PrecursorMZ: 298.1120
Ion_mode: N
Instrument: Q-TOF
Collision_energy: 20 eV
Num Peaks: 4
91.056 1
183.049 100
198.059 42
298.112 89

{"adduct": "[M-H]-", "neutral_mass": "299.1191", "precursor_ion": "C14H20NO4S-", "fragments": "198.059 C9H12NO2S-, 183.049 C9H11O2S-", "formula": "C14H21NO4S", "rdbe": "5", "groups": "carboxylic acid, sulfonamide, benzene ring", "smiles": "CCCc1ccccc1S(=O)(=O)NC(C(=O)O)C(C)C", "name": "(2R)-3-methyl-2-(2-propylbenzenesulfonamido)butanoic acid"}
